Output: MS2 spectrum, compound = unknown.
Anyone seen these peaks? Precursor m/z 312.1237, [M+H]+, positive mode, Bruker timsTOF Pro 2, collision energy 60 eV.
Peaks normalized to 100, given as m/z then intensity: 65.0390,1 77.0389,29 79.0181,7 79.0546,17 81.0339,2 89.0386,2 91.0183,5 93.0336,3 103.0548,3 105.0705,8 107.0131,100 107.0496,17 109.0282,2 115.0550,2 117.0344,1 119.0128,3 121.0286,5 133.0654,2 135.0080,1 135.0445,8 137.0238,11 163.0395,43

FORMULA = C18H17NO4
GROUPS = amide; benzene ring
SMILES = O=C(NCC1Cc2ccccc2O1)c1cccc2c1OCCO2
